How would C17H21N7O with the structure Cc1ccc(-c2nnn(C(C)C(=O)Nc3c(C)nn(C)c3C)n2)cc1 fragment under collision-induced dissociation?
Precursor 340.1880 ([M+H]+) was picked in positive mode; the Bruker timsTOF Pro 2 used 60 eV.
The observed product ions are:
msms:
  83.0606: 46
  91.0545: 19
  109.0762: 26
  110.0842: 23
  118.0655: 25
  124.0874: 24
  137.0588: 27
  152.0823: 100
CCS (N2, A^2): 191.2
